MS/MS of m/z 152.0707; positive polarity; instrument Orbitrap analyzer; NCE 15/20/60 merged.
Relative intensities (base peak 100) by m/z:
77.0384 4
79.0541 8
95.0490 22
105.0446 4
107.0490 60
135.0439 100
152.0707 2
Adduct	[M+H]+
Formula	C8H9NO2
Class	Benzene and substituted derivatives / Benzoic acids and derivatives
Smiles	NCc1ccc(C(=O)O)cc1
Name	4-(Aminomethyl)benzoic acid
